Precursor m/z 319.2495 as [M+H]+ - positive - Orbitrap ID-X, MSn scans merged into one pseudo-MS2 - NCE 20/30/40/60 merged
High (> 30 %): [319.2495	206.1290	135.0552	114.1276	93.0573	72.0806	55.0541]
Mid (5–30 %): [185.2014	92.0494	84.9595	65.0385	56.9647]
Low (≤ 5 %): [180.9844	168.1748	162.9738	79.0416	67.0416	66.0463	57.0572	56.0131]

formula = C18H30N4O
smiles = CC1CC(C)CN(C(C)(C)CNC(=O)NCc2cccnc2)C1
